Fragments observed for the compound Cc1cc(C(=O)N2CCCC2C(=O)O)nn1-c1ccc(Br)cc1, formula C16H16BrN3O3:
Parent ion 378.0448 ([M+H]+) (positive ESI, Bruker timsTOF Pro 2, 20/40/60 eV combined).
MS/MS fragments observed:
88.0320; 36 / 115.0427; 96 / 129.0579; 35 / 143.0375; 82 / 155.0612; 23 "C10H7N2+" / 156.0687; 48 "C10H8N2+" /
158.0848; 21 "C10H10N2+" / 183.0559; 95 "C11H7N2O+" / 184.0638; 830 "C11H8N2O+" / 237.0020; 33 "C10H10BrN2+" / 262.9821; 171 "C11H8BrN2O+" / 334.0556; 51 "C15H17BrN3O+" /
378.0451; 999 "C16H17BrN3O3+"
